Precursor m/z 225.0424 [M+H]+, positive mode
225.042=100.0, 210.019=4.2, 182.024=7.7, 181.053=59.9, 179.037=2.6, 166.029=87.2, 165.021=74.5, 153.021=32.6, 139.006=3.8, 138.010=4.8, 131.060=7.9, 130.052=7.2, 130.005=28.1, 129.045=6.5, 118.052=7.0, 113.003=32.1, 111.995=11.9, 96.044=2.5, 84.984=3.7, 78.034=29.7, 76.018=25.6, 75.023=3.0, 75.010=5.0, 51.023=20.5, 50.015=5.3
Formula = C10H9ClN2O2
Smiles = CCc1nc2ccc(Cl)cn2c1C(=O)O
Name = 6-chloro-2-ethylimidazo[1,2-a]pyridine-3-carboxylic acid
Instrument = Orbitrap ID-X, MSn scans merged into one pseudo-MS2
Collision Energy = NCE 20/40/45/60 merged
